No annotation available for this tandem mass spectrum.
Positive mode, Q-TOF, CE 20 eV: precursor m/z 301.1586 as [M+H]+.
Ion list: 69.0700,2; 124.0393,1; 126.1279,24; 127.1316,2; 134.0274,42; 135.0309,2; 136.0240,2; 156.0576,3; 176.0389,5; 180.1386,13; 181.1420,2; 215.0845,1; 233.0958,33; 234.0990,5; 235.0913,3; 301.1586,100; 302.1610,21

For [M+H]+ the neutral molecule weighs 301.1586 - 1.0073 = 300.1513.
Formula: C14H24N2O3S, +1.9 ppm, RDBE 4 (one of 28 candidates at 10 ppm).
Major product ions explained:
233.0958 C9H17N2O3S+, loss of C5H8
180.1386 C11H18NO+, loss of C3H7NO2S
176.0389 C6H10NO3S+, loss of C8H15N
134.0274 C4H8NO2S+, loss of C10H17NO
126.1279 C8H16N+, loss of C6H9NO3S
Likely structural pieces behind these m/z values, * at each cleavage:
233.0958 *N(C(=O)CCN1CCCS1(=O)=O)C1CC1
180.1386 *CCC(=O)N(C1CC1)C(C)C1CC1
176.0389 *C(=O)CCN1CCCS1(=O)=O
134.0274 *CN1CCCS1(=O)=O
Identified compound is N-cyclopropyl-N-(1-cyclopropylethyl)-3-(1,1-dioxo-1lambda6,2-thiazolidin-2-yl)propanamide; C14H24N2O3S; CC(C1CC1)N(C(=O)CCN1CCCS1(=O)=O)C1CC1
